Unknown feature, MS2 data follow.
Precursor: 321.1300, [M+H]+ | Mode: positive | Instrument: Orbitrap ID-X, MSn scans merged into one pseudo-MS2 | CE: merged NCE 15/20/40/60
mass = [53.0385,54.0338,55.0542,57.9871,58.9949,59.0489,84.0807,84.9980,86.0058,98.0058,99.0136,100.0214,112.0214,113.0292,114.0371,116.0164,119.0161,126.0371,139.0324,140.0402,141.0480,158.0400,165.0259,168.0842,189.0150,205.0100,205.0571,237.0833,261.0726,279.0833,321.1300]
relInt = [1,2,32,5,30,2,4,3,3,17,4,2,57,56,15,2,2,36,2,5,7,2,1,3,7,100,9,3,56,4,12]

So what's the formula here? C13H24N2O3S2. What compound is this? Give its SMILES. CC(C)OC(C)(C)CS(=O)(=O)NCC(C)c1nccs1.
